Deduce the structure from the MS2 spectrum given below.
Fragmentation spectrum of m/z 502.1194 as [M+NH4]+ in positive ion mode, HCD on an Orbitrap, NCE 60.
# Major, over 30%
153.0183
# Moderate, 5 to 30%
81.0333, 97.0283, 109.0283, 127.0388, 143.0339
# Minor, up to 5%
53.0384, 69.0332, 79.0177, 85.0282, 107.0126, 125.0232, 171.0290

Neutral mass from [M+NH4]+: 502.1194 - 18.0338 = 484.0856 Da.
A 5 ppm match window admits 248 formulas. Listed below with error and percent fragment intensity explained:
C23H23Cl2FO6 0.0 ppm, 100%
C15H17N8O9P -0.1 ppm, 100%
C20H20O14 +0.6 ppm, 100%
Equal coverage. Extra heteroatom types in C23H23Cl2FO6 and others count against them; C20H20O14 stands (+0.6 ppm, RDBE 11).
Key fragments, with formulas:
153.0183 C7H5O4+, loss of C13H19NO10
143.0339 C6H7O4+, loss of C14H17NO10
127.0388 C6H7O3+, loss of C14H17NO11
125.0232 C6H5O3+, loss of C14H19NO11
109.0283 C6H5O2+, loss of C14H19NO12
97.0283 C5H5O2+, loss of C15H19NO12
81.0333 C5H5O+, loss of C15H19NO13
69.0332 C4H5O+, loss of C16H19NO13
Bond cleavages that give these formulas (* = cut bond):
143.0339 *CC1OC(*)C(O)C(O)C1O
The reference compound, O=C(OCC1OC(OC(=O)c2cc(O)c(O)c(O)c2)C(O)C(O)C1O)c1cc(O)c(O)c(O)c1, has the formula C20H20O14.
How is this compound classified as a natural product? Shikimates and Phenylpropanoids / Phenolic acids (C6-C1) / Gallotannins
